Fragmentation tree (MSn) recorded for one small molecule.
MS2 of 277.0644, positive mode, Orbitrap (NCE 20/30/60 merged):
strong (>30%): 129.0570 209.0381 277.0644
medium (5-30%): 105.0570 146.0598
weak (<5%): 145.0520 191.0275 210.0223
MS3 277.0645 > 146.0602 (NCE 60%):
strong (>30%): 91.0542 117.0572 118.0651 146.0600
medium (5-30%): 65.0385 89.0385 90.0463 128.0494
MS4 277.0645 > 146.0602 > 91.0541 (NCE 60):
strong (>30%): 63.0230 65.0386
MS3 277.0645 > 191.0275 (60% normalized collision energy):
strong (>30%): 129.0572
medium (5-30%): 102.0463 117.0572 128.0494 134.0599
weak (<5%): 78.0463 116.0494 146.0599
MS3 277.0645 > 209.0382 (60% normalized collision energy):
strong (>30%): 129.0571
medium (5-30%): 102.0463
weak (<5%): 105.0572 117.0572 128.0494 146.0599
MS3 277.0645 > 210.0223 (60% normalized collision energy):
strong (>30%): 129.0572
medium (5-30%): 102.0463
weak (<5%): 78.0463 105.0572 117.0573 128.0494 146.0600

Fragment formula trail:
C13H13N2O3S+ -(C4H6O2)-> C9H7N2OS+
C13H13N2O3S+ -(C4H4O)-> C9H9N2O2S+
Selected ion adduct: [M+H]+. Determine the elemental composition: C13H12N2O3S. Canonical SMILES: O=C(NS(=O)(=O)c1cccc2ncccc12)C1CC1.
